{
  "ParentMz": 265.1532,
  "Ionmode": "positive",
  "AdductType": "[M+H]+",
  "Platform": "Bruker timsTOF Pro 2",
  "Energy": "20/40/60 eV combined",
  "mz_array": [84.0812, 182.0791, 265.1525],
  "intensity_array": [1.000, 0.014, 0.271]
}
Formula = C12H19F3N2O
Fragments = 84.0812 C5H10N+
Rdbe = 3
Name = 1-(piperidine-2-carbonyl)-3-(trifluoromethyl)piperidine
Smiles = O=C(C1CCCCN1)N1CCCC(C(F)(F)F)C1
